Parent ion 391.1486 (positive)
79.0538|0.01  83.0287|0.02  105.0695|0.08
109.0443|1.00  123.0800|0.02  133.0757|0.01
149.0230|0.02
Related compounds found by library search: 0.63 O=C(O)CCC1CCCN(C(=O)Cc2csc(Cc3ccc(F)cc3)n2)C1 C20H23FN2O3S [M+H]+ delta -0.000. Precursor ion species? [M+H]+. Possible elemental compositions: C20H23FN2O3S (0.0 ppm), C14H31ClN2O4S2 (-0.1 ppm), C12H27N2O10P (+2.5 ppm); 69 CHNOPSFCl formulas within 5 ppm. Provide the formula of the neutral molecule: C20H23FN2O3S. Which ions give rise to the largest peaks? 109.0443 C7H6F+, 105.0695 C8H9+. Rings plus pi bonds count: 10. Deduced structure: Cc1ccc(S(=O)(=O)NCC2CC(=O)N(Cc3ccc(F)cc3)C2)c(C)c1. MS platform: Orbitrap ID-X. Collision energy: NCE 60%.
